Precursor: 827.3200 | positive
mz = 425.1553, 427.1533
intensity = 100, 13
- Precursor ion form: [2M+Na]+
- Formula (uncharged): C18H30N2O4S2
- Instrument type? Bruker timsTOF Pro 2
- CE: 40 eV
- CCS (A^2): 284.6
